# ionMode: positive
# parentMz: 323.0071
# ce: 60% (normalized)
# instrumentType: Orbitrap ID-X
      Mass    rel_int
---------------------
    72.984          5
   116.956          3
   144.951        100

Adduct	[M+H]+
Candidate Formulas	C13H13Cl2FO2S (+0.3 ppm), C13H11N2O2PS2 (-0.4 ppm), C14H11ClN2OS2 (-1.0 ppm), C9H8FN2O8P (-1.3 ppm), C16H6ClF3O2 (-3.2 ppm); 50 CHNOPSFCl formulas within 5 ppm
Formula	C14H11ClN2OS2
Fragments	144.951 C5H2ClOS+
Groups	amide, benzene ring, thiophene, thiazole, aryl chloride
Smiles	CCc1cccc2sc(NC(=O)c3ccc(Cl)s3)nc12
